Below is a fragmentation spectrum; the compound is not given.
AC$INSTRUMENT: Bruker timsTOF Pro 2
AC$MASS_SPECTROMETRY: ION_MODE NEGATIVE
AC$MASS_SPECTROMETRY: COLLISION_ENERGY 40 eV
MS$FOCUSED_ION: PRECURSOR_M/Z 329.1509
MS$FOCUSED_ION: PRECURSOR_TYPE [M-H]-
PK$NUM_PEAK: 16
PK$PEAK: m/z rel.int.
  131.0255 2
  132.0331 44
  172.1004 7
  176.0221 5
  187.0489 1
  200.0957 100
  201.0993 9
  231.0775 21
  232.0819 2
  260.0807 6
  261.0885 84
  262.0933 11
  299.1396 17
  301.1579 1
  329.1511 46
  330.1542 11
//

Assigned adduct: [M-H]-. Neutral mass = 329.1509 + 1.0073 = 330.1582 Da.
Filtering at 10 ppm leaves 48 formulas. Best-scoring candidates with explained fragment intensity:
C18H22N2O4 +0.7 ppm, 95%
C16H24F2N2OS +1.3 ppm, 93%
C14H26F3O3P +3.1 ppm, 91%
C13H23ClN6O2 +3.3 ppm, 91%
C11H19FN8O3 +5.3 ppm, 89%
Fragment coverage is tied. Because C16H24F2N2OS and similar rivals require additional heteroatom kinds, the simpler C18H22N2O4 is chosen (+0.7 ppm; RDBE 9).
Interpreting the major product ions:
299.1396 C17H19N2O3-, loss of formaldehyde (CH2O)
261.0885 C13H13N2O4-, loss of C5H8
231.0775 C12H11N2O3-, loss of C6H10O
200.0957 C12H12N2O-, loss of C6H9O3
132.0331 C7H4N2O-, loss of C11H17O3
Give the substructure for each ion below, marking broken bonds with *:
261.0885 *n1c(=O)[nH]c2cc(C(=O)OCC3(C)COC3)ccc21
200.0957 *c1ccc2c(c1)[nH]c(=O)n2C1CCCC1
132.0331 *c1ccc2c(c1)[nH]c(=O)n2*
Annotation: CC1(COC(=O)c2ccc3c(c2)[nH]c(=O)n3C2CCCC2)COC1, C18H22N2O4
